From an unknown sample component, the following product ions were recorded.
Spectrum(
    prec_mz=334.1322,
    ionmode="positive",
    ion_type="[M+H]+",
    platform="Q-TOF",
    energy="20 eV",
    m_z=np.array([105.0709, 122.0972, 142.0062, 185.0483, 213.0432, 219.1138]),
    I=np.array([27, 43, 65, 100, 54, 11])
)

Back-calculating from [M+H]+, 334.1322 - 1.0073 yields a neutral mass of 333.1249 Da.
58 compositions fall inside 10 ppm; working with C17H20ClN3O2 (+1.6 ppm; RDBE 9).
Main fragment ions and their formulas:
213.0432 C9H10ClN2O2+, loss of C8H11N
185.0483 C8H10ClN2O+, loss of C9H11NO
142.0062 C6H5ClNO+, loss of C11H16N2O
122.0972 C8H12N+, loss of C9H9ClN2O2
105.0709 C8H9+, loss of C9H12ClN3O2
Substructures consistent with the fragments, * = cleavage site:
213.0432 *C(=O)C(C)NC(=O)c1cc(Cl)cn1C
185.0483 *C(C)NC(=O)c1cc(Cl)cn1C
142.0062 *C(=O)c1cc(Cl)cn1C
122.0972 *NCCc1ccccc1
Candidate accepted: CC(NC(=O)c1cc(Cl)cn1C)C(=O)NCCc1ccccc1, C17H20ClN3O2.
